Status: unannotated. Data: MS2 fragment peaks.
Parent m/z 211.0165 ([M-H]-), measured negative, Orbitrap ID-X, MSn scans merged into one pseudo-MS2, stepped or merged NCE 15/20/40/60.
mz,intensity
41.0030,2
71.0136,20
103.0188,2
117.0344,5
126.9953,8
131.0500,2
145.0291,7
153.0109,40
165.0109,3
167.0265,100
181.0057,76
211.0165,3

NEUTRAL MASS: 212.0240
PRECURSOR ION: C10H8ClO3-
FRAGMENTS: 181.0057 C9H6ClO2-; 167.0265 C9H8ClO-; 153.0109 C8H6ClO-
NEUTRAL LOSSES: CH2O (formaldehyde) to 181.0057, CO2 (carbon dioxide) to 167.0265
FORMULA: C10H9ClO3
RDBE: 6
GROUPS: carboxylic acid, benzene ring, aryl chloride
SMILES: O=C(O)C1CCOc2ccc(Cl)cc21
